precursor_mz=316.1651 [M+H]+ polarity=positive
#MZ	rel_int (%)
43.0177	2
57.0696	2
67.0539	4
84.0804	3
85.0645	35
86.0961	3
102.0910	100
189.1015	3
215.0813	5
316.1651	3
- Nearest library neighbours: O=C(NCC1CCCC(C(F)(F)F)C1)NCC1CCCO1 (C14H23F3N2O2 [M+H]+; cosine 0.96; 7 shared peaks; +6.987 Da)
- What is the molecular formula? C17H21N3O3
- Structural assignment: O=C(NCC1CCCO1)Nc1cc2c3c(c1)CCN3C(=O)CC2
- Which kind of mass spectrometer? Orbitrap ID-X
- Energy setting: NCE 30%
